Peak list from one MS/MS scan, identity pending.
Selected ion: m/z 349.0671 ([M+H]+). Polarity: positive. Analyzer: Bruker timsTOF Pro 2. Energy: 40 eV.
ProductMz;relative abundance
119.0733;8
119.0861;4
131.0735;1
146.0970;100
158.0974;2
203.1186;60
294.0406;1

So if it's [M+H]+, the molecule itself is 349.0671 - 1.0073 = 348.0598 Da.
Elemental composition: C15H17BrN4O, +3.6 ppm, RDBE 9.
Fragment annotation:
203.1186 C12H15N2O+, loss of C3H3BrN2
146.0970 C10H12N+, loss of C5H6BrN3O
119.0733 C8H9N+, loss of C7H9BrN3O
These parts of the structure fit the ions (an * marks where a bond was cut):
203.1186 *CCc1ccc(NC2CCNC2=O)cc1
119.0733 *CCc1ccc(N*)cc1
The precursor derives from 3-({4-[2-(4-bromo-1H-pyrazol-1-yl)ethyl]phenyl}amino)pyrrolidin-2-one (C15H17BrN4O), SMILES O=C1NCCC1Nc1ccc(CCn2cc(Br)cn2)cc1.
